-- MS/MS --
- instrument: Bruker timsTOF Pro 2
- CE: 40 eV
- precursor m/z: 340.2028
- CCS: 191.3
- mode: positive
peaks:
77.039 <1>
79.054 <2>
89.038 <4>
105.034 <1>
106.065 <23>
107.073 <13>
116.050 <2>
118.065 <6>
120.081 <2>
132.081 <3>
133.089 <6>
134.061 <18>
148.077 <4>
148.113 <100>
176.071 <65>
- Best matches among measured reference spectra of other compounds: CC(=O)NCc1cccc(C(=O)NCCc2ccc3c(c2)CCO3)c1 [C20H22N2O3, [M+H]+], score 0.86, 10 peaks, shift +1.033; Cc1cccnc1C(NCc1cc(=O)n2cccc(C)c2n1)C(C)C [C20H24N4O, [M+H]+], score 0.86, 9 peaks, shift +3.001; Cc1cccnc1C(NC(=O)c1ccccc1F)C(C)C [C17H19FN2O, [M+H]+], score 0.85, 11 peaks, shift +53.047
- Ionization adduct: [M+H]+
- What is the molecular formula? C20H25N3O2
- Can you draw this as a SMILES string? CC(=O)NCc1ccc(C(=O)NC(c2ncccc2C)C(C)C)cc1
